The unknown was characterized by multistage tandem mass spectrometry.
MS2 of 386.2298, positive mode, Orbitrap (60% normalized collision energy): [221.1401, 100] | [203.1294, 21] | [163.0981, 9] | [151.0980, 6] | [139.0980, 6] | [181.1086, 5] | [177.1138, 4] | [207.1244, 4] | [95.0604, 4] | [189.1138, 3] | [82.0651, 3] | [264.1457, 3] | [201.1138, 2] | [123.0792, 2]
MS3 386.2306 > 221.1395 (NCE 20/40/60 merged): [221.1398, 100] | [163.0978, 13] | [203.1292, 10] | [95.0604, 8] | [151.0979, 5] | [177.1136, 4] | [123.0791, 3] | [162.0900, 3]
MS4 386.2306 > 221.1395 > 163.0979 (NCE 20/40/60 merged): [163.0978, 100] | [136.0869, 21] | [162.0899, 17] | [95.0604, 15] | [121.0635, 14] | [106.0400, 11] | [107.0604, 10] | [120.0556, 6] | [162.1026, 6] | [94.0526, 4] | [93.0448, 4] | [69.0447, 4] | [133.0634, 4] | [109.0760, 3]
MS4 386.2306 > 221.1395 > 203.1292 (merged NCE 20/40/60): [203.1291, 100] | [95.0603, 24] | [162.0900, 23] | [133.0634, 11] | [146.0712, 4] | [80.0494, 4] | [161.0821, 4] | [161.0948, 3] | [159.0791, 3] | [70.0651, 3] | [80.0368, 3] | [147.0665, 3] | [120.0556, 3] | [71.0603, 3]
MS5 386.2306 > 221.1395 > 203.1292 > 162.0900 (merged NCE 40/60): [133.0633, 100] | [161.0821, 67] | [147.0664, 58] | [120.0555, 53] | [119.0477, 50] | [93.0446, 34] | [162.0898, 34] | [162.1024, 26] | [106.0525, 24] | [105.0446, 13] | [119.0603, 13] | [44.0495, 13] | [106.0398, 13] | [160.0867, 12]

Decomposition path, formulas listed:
C19H28N7O2+ -(C8H11N3O)-> C11H17N4O+ -(C3H6O)-> C8H11N4+
C19H28N7O2+ -(C8H11N3O)-> C11H17N4O+ -(H2O)-> C11H15N4+ -(C3H5)-> C8H10N4+
Q: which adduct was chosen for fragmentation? [M+H]+
What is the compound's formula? C19H27N7O2
SMILES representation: CN(C)c1cc(N2CC(O)CC2CNC(=O)C2CC(n3ccnc3)C2)ncn1
